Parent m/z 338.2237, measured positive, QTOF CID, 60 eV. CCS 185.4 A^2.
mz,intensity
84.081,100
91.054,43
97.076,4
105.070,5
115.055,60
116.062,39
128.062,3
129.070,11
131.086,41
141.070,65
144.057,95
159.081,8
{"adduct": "[M+H]+", "formula": "C21H27N3O", "groups": "amide; benzene ring; piperidine; pyrazole", "smiles": "Cc1cccc(C2CC2C(=O)N2CCCC(n3nc(C)cc3C)C2)c1", "name": "3-(3,5-dimethyl-1H-pyrazol-1-yl)-1-[2-(3-methylphenyl)cyclopropanecarbonyl]piperidine"}
